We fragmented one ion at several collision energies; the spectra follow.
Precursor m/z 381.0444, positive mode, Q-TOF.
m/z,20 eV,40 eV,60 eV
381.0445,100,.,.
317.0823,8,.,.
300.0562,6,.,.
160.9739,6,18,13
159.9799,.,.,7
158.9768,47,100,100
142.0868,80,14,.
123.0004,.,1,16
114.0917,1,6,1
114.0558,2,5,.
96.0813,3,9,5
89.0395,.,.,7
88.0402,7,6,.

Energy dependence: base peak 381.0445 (C14H19Cl2N2O4S+) at low CE -> 158.9768 (C7H5Cl2+) at high CE.
Note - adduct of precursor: [M+H]+. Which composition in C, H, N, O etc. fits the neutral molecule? C14H18Cl2N2O4S. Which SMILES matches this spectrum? O=C(O)CN1CCC(NS(=O)(=O)Cc2c(Cl)cccc2Cl)CC1. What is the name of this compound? 2-{4-[(2,6-dichlorophenyl)methanesulfonamido]piperidin-1-yl}acetic acid.
